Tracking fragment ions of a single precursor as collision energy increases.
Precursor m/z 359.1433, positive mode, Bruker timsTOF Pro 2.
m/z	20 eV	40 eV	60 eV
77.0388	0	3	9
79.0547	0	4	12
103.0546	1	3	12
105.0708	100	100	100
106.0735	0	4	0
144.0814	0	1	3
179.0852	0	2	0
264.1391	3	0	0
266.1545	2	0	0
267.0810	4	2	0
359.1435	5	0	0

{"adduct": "[M+H]+", "fragments": "105.0708 C8H9+; 103.0546 C8H7+; 79.0547 C6H7+", "formula": "C19H22N2O3S", "name": "N-methyl-N-[(4-methylphenyl)methyl]-4-(2-oxopyrrolidin-1-yl)benzene-1-sulfonamide", "smiles": "Cc1ccc(CN(C)S(=O)(=O)c2ccc(N3CCCC3=O)cc2)cc1"}
